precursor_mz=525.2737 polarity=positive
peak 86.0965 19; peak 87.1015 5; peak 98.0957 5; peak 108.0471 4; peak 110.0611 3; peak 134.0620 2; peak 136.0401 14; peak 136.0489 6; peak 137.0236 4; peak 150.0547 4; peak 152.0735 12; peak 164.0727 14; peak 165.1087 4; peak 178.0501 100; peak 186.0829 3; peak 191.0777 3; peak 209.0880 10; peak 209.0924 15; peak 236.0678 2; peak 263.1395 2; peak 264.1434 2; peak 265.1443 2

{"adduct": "[2M+H]+", "formula": "C14H18N2O3", "fragments": "164.0727 C9H10NO2+; 136.0401 C7H6NO2+; 86.0965 C5H12N+", "smiles": "CC(=O)Nc1ccc(O)c(C(=O)N(C)CC2CC2)c1", "instrument": "Bruker timsTOF Pro 2", "collision_energy": "60 eV", "ccs": "220.7"}
